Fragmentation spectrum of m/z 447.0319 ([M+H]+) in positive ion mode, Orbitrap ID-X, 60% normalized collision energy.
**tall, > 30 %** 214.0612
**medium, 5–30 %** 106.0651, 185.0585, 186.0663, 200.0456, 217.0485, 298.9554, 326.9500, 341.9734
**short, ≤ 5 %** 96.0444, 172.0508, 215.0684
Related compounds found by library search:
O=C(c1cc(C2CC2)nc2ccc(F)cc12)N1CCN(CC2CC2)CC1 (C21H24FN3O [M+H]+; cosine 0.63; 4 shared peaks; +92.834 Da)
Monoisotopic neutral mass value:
446.0240
Which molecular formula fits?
C18H15IN4O2
What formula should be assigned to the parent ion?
C18H16IN4O2+
Peak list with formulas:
341.9734 C11H9IN3O2+; 326.9500 C10H6IN3O2+; 214.0612 C11H8N3O2+; 186.0663 C10H8N3O+; 106.0651 C7H8N+
What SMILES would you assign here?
COc1cc2c(cc1I)ncc1[nH]c(=O)n(C(C)c3ccccn3)c12
